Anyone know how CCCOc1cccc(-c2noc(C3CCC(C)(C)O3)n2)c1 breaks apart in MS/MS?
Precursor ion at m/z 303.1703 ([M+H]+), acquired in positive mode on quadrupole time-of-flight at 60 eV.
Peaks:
strong (>30%): 81.0701 79.0545
medium (5-30%): 77.0384 93.0336 65.0388 135.0557 91.0545
weak (<5%): 108.0439 80.0490 84.0810
CCS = 178.9
